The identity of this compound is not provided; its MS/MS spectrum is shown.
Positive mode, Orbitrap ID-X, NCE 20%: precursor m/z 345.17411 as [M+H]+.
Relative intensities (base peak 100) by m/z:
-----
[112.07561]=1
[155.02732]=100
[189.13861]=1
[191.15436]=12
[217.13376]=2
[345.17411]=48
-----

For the [M+H]+ case the neutral comes to 345.17411 - 1.0073 = 344.1668 Da.
26 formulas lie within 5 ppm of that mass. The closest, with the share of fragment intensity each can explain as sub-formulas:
C18H24N4OS -0.7 ppm, 100%
C16H26FN2O3P +0.9 ppm, 100%
C15H25FN4O2S -4.0 ppm, 100%
Tie-break: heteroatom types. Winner C18H24N4OS (-0.7 ppm, RDBE 9); runner-up C16H26FN2O3P needs more element kinds.
Fragment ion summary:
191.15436 C12H19N2+, loss of C6H6N2OS
155.02732 C6H7N2OS+, loss of C12H18N2
For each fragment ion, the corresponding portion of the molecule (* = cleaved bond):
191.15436 *N1CCN(c2ccccc2)CC1CC
155.02732 *C(=O)c1cnc(NCC)s1
Record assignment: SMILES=CCNc1ncc(C(=O)N2CCN(c3ccccc3)CC2CC)s1; formula=C18H24N4OS
